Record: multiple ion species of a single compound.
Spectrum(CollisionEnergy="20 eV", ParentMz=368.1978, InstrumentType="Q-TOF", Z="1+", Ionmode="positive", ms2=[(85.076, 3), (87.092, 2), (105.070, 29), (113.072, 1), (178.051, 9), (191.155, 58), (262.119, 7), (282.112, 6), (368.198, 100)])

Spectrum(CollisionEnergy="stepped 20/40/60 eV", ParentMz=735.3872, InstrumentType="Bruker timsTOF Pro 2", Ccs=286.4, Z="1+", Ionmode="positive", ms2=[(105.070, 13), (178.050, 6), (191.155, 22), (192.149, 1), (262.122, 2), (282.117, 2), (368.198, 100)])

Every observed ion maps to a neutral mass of 367.1905 from 368.1978 as [M+H]+, 367.1900 from 735.3872 as [2M+H]+.
{"formula": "C21H25N3O3", "fragments": "from the [2M+H]+ precursor, 368.198 C21H26N3O3+; 191.155 C12H19N2+; 178.050 C9H8NO3+; 105.070 C8H9+", "smiles": "CC(=O)Nc1ccc(O)c(C(=O)N2CCN(Cc3cccc(C)c3)CC2)c1", "name": "N-(4-hydroxy-3-{4-[(3-methylphenyl)methyl]piperazine-1-carbonyl}phenyl)acetamide"}
